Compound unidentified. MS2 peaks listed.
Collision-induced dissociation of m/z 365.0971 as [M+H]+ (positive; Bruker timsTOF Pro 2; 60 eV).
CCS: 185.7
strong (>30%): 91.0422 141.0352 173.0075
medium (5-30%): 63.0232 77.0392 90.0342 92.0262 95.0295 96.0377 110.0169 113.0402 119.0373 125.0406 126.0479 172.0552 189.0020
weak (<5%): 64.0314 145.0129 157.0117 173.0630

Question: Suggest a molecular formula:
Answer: C17H17FN2O4S
Question: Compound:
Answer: N-cyclopropyl-3-(2-fluoro-4-methoxybenzenesulfonamido)benzamide
Question: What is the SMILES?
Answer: c1c(OC)ccc(S(=O)(=O)Nc2cccc(C(=O)NC3CC3)c2)c1F
